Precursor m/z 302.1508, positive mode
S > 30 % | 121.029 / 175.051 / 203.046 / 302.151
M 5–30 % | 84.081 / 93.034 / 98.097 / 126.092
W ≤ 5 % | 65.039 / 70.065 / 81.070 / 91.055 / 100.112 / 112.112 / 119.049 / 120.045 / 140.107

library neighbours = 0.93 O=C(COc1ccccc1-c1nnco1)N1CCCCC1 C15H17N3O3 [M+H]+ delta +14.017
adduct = [M+H]+
formula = C16H19N3O3
fragments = 203.046 C10H7N2O3+; 175.051 C9H7N2O2+; 126.092 C7H12NO+; 112.112 C7H14N+; 98.097 C6H12N+; 93.034 C6H5O+; 84.081 C5H10N+
name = 1-(azepan-1-yl)-2-[2-(1,3,4-oxadiazol-2-yl)phenoxy]ethan-1-one
smiles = O=C(COc1ccccc1-c1nnco1)N1CCCCCC1
instrument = Bruker timsTOF Pro 2
collision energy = stepped 20/40/60 eV
ccs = 168.8
